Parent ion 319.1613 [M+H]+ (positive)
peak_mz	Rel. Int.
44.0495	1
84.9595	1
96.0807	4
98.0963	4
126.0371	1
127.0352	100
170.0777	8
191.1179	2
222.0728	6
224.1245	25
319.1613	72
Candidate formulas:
C18H20F2N2O (-1.1 ppm), C21H19FN2 (+2.5 ppm), C13H18N8O2 (-3.9 ppm), C13H23FN4O2S (+4.6 ppm); 16 CHNOPSFCl formulas within 5 ppm
Formula:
C18H20F2N2O
The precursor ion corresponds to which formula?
C18H21F2N2O+
Q: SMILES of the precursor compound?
Fc1cccc(F)c1CN1CCCC(COc2ccncc2)C1
Instrument:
Orbitrap ID-X
Collision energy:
NCE 20/45/60 merged
